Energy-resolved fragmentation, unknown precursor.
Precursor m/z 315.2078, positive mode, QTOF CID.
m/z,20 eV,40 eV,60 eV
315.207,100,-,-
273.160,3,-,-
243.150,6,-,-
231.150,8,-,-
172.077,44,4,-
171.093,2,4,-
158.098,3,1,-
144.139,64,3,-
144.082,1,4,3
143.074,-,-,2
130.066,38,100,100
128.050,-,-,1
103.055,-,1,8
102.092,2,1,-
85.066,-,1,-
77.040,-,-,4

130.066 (C9H8N+) becomes the base peak at high energy, while 315.207 (C19H27N2O2+) holds that role at low energy.
{"adduct": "[M+H]+", "formula": "C19H26N2O2", "smiles": "[nH]1ccc2cc(CCC(=O)N(C(C)C)C3CCOCC3)ccc12"}
